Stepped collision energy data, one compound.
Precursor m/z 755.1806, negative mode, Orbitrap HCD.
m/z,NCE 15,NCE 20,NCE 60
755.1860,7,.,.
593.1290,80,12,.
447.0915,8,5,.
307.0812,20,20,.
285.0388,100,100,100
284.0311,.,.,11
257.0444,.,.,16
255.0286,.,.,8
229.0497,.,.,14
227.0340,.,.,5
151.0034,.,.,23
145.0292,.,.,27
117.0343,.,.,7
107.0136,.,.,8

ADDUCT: [M-H]-
FORMULA: C36H36O18
CLASS: Flavonoid glycosides
NP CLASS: Shikimates and Phenylpropanoids / Flavonoids
SMILES: O=C(C=Cc1ccc(O)cc1)OC1C(Oc2c(-c3ccc(O)cc3)oc3cc(OC4OC(CO)C(O)C(O)C4O)cc(O)c3c2=O)OC(CO)C(O)C1O
